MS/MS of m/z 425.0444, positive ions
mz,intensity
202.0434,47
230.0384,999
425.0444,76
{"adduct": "[M+H]+", "candidate_formulas": "C18H12ClF3N4OS (-0.3 ppm), C14H10F5N4O4P (+2.7 ppm), C15H18ClF5O2S2 (+3.4 ppm); 161 CHNOPSFCl formulas within 5 ppm", "formula": "C18H12ClF3N4OS", "groups": "amide, thioether, benzene ring, pyridine, trifluoromethyl, aryl chloride", "smiles": "O=C(CSc1ccc(-c2ccccn2)nn1)Nc1cc(C(F)(F)F)ccc1Cl", "instrument": "Orbitrap ID-X", "collision_energy": "NCE 20%"}
